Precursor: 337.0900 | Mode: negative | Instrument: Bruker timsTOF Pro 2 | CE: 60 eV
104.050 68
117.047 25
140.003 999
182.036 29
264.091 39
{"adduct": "[M-H]-", "neutral_mass": "338.0968", "candidate_formulas": "C12H22N2O5S2 (+0.8 ppm), C15H19ClN4OS (+1.4 ppm), C12H16F6O4 (+5.9 ppm), C10H21F2O8P (+9.1 ppm); 91 CHNOPSFCl formulas within 10 ppm", "formula": "C15H19ClN4OS", "precursor_ion": "C15H18ClN4OS-", "fragments": "104.050 C7H6N-", "smiles": "Cc1nsc(N2CCCN(Cc3cc(O)cc(Cl)c3)CC2)n1"}
